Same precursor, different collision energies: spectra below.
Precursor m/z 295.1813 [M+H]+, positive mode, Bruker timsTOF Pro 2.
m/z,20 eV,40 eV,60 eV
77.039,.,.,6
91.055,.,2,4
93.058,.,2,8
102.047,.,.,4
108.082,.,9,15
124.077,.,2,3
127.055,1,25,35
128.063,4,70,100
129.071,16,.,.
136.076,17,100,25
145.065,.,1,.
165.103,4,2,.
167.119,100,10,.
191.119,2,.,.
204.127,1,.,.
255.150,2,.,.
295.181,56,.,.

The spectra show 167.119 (C9H15N2O+) as the strongest signal at low energy, with 128.063 (C10H8+) taking its place at high energy.
Neutral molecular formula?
C19H22N2O
Proposed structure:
C#CCC(NCc1ncc(C)c(OC)c1C)c1ccccc1
